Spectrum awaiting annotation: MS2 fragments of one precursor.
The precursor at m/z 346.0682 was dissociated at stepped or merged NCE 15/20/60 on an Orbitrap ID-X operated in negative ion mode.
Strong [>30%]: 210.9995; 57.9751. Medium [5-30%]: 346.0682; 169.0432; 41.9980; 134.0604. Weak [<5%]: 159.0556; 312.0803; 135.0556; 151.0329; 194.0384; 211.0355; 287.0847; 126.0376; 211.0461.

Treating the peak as [M-H]- leaves a neutral of 346.0682 + 1.0073 = 347.0755 Da.
We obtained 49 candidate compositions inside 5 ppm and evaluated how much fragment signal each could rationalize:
C14H19FNO4PS -0.5 ppm, 96%
C16H17N3O2S2 -2.1 ppm, 100%
C10H16F3N3O5S -2.3 ppm, 97%
C9H14FN9OS2 +2.3 ppm, 97%
Looks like C16H17N3O2S2 is the answer: fragments fit, -2.1 ppm, RDBE 10.
Going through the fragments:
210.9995 C8H7N2OS2-, loss of C8H9NO
169.0432 C7H9N2OS-, loss of C9H7NOS
134.0604 C8H8NO-, loss of C8H8N2OS2
57.9751 CNS-, loss of C15H16N2O2S
41.9980 CNO-, loss of C15H16N2OS2; cyanate
Annotated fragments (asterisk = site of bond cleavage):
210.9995 *C(=S)Nc1sc(C)c(C)c1C(N)=O
169.0432 *Nc1sc(C)c(C)c1C(N)=O
134.0604 *NC(=O)c1ccccc1C
Correct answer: Cc1sc(NC(=S)NC(=O)c2ccccc2C)c(C(N)=O)c1C with formula C16H17N3O2S2
